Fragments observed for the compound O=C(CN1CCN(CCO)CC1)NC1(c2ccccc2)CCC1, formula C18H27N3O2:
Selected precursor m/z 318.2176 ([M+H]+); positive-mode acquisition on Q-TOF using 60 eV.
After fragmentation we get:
Abundant (30-100%): m/z 91.0545 [C7H7+] / 103.0545 [C8H7+]
Less abundant (5-30%): m/z 116.0626 [C9H8+] / 100.0762 [C5H10NO+] / 98.0837 [C5H10N2+] / 131.0861 [C10H11+] / 77.0390 [C6H5+] / 129.0703 [C10H9+]
Ion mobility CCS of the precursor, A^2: 174.7
